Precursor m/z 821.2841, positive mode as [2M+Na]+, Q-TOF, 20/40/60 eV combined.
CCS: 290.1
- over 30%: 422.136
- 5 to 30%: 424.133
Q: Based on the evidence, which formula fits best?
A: C20H22ClN5O2
